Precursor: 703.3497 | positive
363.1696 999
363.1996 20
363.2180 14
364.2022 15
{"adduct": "[2M+Na]+", "neutral_mass": "340.1798", "formula": "C17H25FN2O4", "fragments": "363.1696 C17H25FN2NaO4+", "instrument": "Bruker timsTOF Pro 2", "collision_energy": "40 eV", "ccs": "248.5"}
